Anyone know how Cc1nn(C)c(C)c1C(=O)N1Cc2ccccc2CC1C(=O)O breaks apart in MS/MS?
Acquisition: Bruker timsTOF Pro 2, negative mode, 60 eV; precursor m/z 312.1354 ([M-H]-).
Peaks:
{"masses": [94.0540,103.0551,107.0616,109.0770,115.0550,116.0494,119.0252,119.0485,131.0494,140.0498,147.0434,158.0607], "heights": [47,5,35,100,13,5,5,8,7,9,26,11]}
CCS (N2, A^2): 178.5
